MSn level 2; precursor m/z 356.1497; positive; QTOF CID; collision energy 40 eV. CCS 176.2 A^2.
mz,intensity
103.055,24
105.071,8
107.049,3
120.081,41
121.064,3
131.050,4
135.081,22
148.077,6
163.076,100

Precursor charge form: [M+H]+. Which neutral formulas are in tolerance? C20H21NO5 (+1.3 ppm), C13H18F5N5O (-2.0 ppm), C11H26N5O4PS (-5.3 ppm), C20H22ClN3O (-7.6 ppm), C9H22F4N5O3P (+7.8 ppm); 63 CHNOPSFCl formulas within 10 ppm. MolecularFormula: C20H21NO5. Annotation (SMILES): COc1ccc2c(c1)CC(C(=O)NCC(C(=O)O)c1ccccc1)CO2.
